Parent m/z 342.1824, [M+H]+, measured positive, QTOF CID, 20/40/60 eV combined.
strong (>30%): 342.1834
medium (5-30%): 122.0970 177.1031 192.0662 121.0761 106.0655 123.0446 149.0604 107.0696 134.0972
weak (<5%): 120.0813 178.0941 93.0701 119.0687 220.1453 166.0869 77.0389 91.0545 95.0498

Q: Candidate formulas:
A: C14H26F3N3OS (+0.7 ppm), C19H23N3O3 (+3.5 ppm), C19H23F4N (-4.5 ppm); 41 CHNOPSFCl formulas within 10 ppm
Q: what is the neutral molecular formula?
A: C19H23N3O3
Q: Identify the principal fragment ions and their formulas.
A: 192.0662 C10H10NO3+; 177.1031 C10H13N2O+; 122.0970 C8H12N+
Q: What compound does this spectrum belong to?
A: 8-hydroxy-N-[2-methyl-2-(pyridin-4-yl)propyl]-2,3,4,5-tetrahydro-1,4-benzoxazepine-4-carboxamide
Q: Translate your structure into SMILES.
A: CC(C)(CNC(=O)N1CCOc2cc(O)ccc2C1)c1ccncc1
